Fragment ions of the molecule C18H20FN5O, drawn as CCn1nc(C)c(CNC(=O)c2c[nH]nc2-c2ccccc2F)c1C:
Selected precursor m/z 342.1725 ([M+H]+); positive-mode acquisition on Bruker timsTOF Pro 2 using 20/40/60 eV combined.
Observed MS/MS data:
# mz  Relative intensity [%]
68.0505  2
109.0767  45
125.1079  13
137.1079  100
162.0354  4
189.0464  16
342.1731  33
Ion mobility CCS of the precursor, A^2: 181.6
